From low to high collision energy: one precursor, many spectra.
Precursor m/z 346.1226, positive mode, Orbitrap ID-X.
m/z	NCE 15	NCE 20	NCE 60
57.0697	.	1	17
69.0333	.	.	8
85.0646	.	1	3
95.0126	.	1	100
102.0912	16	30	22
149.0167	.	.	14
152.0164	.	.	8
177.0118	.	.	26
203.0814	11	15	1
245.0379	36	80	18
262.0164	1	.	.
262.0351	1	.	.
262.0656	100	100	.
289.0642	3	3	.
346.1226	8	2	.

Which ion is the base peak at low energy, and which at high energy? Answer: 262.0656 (C12H12N3O2S+) and 95.0126 (C5H3O2+), respectively.
adduct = [M+H]+
fragments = 262.0656 C12H12N3O2S+; 245.0379 C12H9N2O2S+; 203.0814 C11H11N2O2+; 177.0118 C8H5N2OS+; 149.0167 C7H5N2S+; 102.0912 C5H12NO+; 95.0126 C5H3O2+; 57.0697 C4H9+
formula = C17H19N3O3S
smiles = CCCCC(=O)NC(=S)Nc1cccc(NC(=O)c2ccco2)c1
name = N-(3-{[(pentanoylamino)carbothioyl]amino}phenyl)-2-furamide
